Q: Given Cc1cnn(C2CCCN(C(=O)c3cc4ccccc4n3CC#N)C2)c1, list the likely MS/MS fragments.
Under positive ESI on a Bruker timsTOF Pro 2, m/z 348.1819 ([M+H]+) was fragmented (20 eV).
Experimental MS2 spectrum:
DOMINANT [>30%]: 183.0558 [C11H7N2O+] 348.1825 [C20H22N5O+]. INTERMEDIATE [5-30%]: 192.1138 [C10H14N3O+] 239.1182 [C15H15N2O+] 266.1290 [C16H16N3O+]. MINOR [<5%]: 110.0603 [C6H8NO+] 169.0762 [C11H9N2+].
CCS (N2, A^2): 180.4
